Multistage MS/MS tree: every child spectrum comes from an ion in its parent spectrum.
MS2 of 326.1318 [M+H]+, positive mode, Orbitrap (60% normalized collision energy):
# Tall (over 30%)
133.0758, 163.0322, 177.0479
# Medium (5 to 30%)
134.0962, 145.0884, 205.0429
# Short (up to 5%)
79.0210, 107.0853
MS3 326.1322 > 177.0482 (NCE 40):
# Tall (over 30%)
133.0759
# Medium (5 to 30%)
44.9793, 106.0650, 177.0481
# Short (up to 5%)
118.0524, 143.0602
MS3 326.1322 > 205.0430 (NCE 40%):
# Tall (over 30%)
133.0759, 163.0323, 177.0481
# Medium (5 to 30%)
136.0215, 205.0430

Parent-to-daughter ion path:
C18H20N3OS+ -(C9H11NO)-> C9H9N2S+
C18H20N3OS+ -(C8H11N)-> C10H9N2OS+
Q: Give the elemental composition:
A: C18H19N3OS
Q: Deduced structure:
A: Cc1ccc2nc(SCC(=O)Nc3ccc(C)c(C)c3)[nH]c2c1
